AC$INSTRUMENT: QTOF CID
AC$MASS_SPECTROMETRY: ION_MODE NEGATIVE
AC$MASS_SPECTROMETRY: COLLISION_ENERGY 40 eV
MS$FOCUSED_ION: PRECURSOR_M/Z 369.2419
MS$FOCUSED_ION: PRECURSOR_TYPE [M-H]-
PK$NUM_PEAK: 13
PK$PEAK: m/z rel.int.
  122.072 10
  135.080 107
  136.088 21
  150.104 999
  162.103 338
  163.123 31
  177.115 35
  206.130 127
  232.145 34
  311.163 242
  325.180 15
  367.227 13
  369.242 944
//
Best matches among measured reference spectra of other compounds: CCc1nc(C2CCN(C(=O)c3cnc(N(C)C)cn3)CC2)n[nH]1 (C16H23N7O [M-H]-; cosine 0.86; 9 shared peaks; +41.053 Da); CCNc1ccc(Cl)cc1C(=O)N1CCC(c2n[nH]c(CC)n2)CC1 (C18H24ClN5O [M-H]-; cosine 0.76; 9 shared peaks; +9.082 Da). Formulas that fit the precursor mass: C22H33F3O (+2.2 ppm), C20H30N6O (+2.9 ppm), C22H36F2S (-3.8 ppm), C20H38N2S2 (+4.1 ppm), C15H36FN4O3P (-4.7 ppm); 27 CHNOPSFCl formulas within 10 ppm. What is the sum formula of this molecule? C20H30N6O. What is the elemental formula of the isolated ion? C20H29N6O-. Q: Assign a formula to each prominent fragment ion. 311.163 C16H19N6O-, 206.130 C11H16N3O-, 177.115 C9H13N4-, 162.103 C9H12N3-, 150.104 C8H12N3-. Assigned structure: CCCN(CC)c1ccc(C(=O)N2CCC(c3n[nH]c(CC)n3)CC2)cn1.
